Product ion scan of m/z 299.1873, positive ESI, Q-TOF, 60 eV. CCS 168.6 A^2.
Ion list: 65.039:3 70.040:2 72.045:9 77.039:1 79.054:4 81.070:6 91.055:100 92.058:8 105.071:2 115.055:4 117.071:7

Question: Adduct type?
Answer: [M+H]+
Question: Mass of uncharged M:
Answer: 298.1794
Question: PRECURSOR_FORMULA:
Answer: C17H23N4O+
Question: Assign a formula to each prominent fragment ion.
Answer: 117.071 C9H9+, 115.055 C9H7+, 91.055 C7H7+, 81.070 C6H9+, 79.054 C6H7+, 72.045 C3H6NO+
Question: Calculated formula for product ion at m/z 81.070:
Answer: C6H9+
Question: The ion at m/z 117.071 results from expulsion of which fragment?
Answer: C8H14N4O
Question: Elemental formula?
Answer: C17H22N4O
Question: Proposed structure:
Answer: O=C(CCn1cncn1)NCC1(c2ccccc2)CCCC1
